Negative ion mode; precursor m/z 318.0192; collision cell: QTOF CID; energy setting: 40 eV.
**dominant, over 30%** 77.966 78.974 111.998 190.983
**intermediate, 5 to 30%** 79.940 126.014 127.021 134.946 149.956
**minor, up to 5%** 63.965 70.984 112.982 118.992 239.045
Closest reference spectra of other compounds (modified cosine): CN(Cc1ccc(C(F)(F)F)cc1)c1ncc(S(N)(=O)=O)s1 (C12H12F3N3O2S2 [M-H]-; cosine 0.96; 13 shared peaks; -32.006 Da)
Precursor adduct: [M-H]-
Formula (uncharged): C11H11F2N3O2S2
Give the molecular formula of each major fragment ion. 78.974 HNO2S-; 77.966 NO2S-
Top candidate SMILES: CN(Cc1ccc(F)c(F)c1)c1ncc(S(N)(=O)=O)s1
